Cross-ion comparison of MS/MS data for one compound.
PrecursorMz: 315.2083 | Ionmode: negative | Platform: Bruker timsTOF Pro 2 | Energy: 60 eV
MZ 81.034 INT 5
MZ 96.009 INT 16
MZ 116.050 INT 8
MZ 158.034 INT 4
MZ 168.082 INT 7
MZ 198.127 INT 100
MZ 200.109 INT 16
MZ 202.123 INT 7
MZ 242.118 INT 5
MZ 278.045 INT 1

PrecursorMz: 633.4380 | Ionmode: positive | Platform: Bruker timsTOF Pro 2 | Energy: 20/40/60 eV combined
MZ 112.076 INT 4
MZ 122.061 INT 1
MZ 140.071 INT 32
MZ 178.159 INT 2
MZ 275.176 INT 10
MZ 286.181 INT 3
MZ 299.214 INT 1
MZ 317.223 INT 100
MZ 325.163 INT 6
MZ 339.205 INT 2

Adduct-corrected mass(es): 316.2156 from 315.2083 as [M-H]-; 316.2154 from 633.4380 as [2M+H]+.
Q: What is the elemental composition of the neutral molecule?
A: C19H28N2O2
Q: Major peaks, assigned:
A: from the [M-H]- precursor, 202.123 C13H16NO-, 200.109 C13H14NO-, 198.127 C14H16N-, 168.082 C12H10N-, 96.009 C4H2NO2-
Q: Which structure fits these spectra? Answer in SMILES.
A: CC(C)c1cccc(C(C)C)c1NC(=O)C1CCN(C)C(=O)C1
Q: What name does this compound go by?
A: N-[2,6-bis(propan-2-yl)phenyl]-1-methyl-2-oxopiperidine-4-carboxamide
